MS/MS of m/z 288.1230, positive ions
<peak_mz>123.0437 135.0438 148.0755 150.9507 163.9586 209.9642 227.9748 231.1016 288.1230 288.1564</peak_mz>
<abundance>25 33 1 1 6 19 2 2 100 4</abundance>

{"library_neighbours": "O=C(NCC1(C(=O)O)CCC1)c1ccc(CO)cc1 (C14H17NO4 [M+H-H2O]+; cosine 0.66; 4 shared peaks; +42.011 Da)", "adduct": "[M+H]+", "candidate_formulas": "C16H17NO4 (-0.1 ppm), C7H19FN5O4P (-0.5 ppm), C11H20F3NO2S (-3.3 ppm), C10H23Cl2N3O2 (-3.5 ppm); 16 CHNOPSFCl formulas within 5 ppm", "formula": "C16H17NO4", "precursor_ion": "C16H18NO4+", "groups": "carboxylic acid; amide; benzene ring; furan", "smiles": "Cc1cc(C(=O)N(C)Cc2ccc(C(=O)O)cc2)c(C)o1", "instrument": "Orbitrap ID-X", "collision_energy": "NCE 15"}
